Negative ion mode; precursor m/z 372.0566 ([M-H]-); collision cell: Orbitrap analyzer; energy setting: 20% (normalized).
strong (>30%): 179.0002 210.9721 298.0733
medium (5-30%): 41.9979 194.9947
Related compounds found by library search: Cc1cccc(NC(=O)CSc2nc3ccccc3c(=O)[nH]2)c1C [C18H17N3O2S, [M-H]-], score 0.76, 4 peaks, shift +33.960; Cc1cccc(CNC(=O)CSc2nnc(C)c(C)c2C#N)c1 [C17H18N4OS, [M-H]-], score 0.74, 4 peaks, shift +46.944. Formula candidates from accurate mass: C11H13ClFN9OS (+0.7 ppm), C18H16ClN3O2S (-3.5 ppm), C12H15ClF3N3O5 (-3.6 ppm), C14H12ClN9S (+3.7 ppm); 72 CHNOPSFCl formulas within 5 ppm. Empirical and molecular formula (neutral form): C18H16ClN3O2S. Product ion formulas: 298.0733 C16H13ClN3O-; 210.9721 C8H4ClN2OS-; 179.0002 C8H4ClN2O-; 41.9979 CNO-. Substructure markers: 41.9979 = cyanate. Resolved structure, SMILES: Cc1ccc(C)c(N2C(=O)CSC2=NNC(=O)c2ccccc2Cl)c1.
